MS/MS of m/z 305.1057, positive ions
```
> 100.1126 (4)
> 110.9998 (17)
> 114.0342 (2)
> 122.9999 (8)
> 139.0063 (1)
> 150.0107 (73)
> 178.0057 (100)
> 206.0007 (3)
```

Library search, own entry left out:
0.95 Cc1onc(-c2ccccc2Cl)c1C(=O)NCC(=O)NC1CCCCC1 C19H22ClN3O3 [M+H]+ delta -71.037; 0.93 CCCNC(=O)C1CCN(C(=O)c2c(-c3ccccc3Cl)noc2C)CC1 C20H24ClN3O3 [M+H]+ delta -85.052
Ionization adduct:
[M+H]+
If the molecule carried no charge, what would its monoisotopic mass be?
304.0979
MolecularFormula:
C16H17ClN2O2
Give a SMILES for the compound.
C(C(=C)C)N(CC)C(=O)c1conc1-c1ccc(Cl)cc1
Which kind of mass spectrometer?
Bruker timsTOF Pro 2
Collision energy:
40 eV
Collision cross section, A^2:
168.7
